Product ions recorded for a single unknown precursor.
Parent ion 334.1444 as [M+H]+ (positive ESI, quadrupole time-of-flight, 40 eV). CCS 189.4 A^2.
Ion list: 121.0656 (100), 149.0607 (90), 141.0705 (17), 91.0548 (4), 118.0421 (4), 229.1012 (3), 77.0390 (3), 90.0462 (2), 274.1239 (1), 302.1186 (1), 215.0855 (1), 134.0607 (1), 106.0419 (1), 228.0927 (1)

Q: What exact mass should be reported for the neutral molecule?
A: 333.1365
Q: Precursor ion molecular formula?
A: C21H20NO3+
Q: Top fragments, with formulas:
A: 149.0607 C9H9O2+, 141.0705 C11H9+, 121.0656 C8H9O+
Q: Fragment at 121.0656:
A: C8H9O+
Q: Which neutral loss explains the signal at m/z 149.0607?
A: C12H11NO
Q: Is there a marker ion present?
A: 91.0548 = benzyl/tropylium; 77.0390 = phenyl
Q: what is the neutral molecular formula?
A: C21H19NO3
Q: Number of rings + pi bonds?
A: 13
Q: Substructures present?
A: ester, amide, methoxy, benzene ring
Q: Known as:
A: methyl 4-{[2-(naphthalen-2-yl)acetamido]methyl}benzoate
Q: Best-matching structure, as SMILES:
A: c1ccc2ccc(CC(=O)NCc3ccc(C(=O)OC)cc3)cc2c1
